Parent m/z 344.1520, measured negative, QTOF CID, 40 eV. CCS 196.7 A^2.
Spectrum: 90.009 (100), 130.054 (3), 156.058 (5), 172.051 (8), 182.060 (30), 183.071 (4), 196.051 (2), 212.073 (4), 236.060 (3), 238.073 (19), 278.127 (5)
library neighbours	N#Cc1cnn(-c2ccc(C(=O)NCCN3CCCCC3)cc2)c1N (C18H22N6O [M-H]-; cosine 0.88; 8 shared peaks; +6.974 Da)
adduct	[M-H]-
neutral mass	345.1590
formula	C20H19N5O
name	4-(5-amino-4-cyano-1H-pyrazol-1-yl)-N-(2-phenylpropyl)benzamide
smiles	n1cc(C#N)c(N)n1-c1ccc(C(=O)NCC(C)c2ccccc2)cc1
